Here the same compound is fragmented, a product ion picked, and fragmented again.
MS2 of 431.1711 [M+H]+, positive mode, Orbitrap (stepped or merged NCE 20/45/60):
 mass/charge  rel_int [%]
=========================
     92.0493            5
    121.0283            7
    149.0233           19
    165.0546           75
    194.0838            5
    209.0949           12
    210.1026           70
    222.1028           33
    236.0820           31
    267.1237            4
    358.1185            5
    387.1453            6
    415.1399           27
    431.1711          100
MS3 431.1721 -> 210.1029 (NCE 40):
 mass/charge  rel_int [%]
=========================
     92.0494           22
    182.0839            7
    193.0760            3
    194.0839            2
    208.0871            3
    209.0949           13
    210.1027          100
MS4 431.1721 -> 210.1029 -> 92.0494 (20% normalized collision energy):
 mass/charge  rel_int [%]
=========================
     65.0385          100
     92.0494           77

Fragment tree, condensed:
C24H23N4O4+ -(C11H11NO4)-> C13H12N3+ -(C7H6N2)-> C6H6N+
Q: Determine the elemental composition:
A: C24H22N4O4
Q: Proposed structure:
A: COc1ccc(C(=O)NCC(=O)Nc2ccc(-n3cnc4ccccc43)cc2)cc1OC
